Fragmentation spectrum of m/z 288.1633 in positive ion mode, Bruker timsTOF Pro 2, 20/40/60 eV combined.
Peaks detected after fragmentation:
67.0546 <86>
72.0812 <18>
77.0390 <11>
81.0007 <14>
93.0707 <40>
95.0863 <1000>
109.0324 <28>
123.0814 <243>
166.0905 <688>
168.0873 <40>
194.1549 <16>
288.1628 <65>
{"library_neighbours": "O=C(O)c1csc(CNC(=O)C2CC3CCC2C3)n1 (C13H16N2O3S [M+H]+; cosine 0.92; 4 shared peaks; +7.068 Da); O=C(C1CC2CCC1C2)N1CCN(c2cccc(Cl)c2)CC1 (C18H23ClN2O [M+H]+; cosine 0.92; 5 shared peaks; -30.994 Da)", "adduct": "[M+H]+", "candidate_formulas": "C12H19F2N5O (+0.9 ppm), C14H25NO3S (+1.8 ppm), C11H24ClF2N3O (-5.5 ppm); 11 CHNOPSFCl formulas within 10 ppm", "formula": "C14H25NO3S", "precursor_ion": "C14H26NO3S+", "fragments": "166.0905 C6H16NO2S+, 123.0814 C8H11O+, 95.0863 C7H11+, 93.0707 C7H9+, 67.0546 C5H7+", "smiles": "N(C)(C(=O)C1CC2CCC1C2)C(C)CS(=O)(=O)CC", "name": "N-[1-(ethanesulfonyl)propan-2-yl]-N-methylbicyclo[2.2.1]heptane-2-carboxamide"}
